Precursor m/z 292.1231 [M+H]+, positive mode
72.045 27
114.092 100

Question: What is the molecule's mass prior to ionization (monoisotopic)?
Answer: 291.1154
Question: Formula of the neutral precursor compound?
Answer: C13H17N5OS
Question: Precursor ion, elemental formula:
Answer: C13H18N5OS+
Question: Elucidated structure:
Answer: CN(C)C(=O)CCCSc1n[nH]c(-c2ccccn2)n1
Question: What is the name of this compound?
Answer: N,N-dimethyl-4-{[5-(pyridin-2-yl)-1H-1,2,4-triazol-3-yl]sulfanyl}butanamide
Question: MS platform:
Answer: Bruker timsTOF Pro 2
Question: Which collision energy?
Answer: stepped 20/40/60 eV
Question: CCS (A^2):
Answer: 165.3
